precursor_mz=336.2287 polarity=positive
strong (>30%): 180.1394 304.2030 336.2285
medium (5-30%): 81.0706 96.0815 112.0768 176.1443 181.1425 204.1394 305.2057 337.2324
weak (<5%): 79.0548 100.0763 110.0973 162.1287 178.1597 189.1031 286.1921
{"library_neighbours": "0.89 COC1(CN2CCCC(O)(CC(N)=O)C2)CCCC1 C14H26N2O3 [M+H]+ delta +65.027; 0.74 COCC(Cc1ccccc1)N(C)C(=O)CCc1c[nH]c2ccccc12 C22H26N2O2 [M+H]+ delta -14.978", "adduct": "[M+H]+", "candidate_formulas": "C11H29N9OS (-0.5 ppm), C18H29N3O3 (+1.6 ppm), C18H29F4N (-6.5 ppm); 16 CHNOPSFCl formulas within 10 ppm", "formula": "C18H29N3O3", "neutral_losses": "CH4O (methanol) to 304.2030", "name": "3-[(3-cyclopropyl-1,2,4-oxadiazol-5-yl)methyl]-1-[(1-methoxycyclopentyl)methyl]piperidin-3-ol", "smiles": "COC1(CN2CCCC(O)(Cc3nc(C4CC4)no3)C2)CCCC1", "instrument": "Bruker timsTOF Pro 2", "collision_energy": "20/40/60 eV combined", "ccs": "181.1"}
